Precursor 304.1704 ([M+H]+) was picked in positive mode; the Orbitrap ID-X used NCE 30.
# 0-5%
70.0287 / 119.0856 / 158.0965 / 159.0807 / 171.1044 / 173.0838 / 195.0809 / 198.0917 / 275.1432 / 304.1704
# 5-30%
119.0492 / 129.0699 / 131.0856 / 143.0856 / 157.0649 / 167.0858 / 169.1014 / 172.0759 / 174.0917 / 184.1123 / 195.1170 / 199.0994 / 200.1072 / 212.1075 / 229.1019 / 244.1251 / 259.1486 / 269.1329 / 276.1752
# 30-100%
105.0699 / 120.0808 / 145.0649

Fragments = 259.1486 C20H19+, 199.0994 C13H13NO+, 174.0917 C11H12NO+, 167.0858 C13H11+, 157.0649 C11H9O+, 145.0649 C10H9O+, 143.0856 C11H11+, 131.0856 C10H11+
Formula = C21H21NO
Smiles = Cc1ccc(C=C2CNCC(=Cc3ccc(C)cc3)C2=O)cc1
Name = Ubiquitin Isopeptidase Inhibitor II, F6
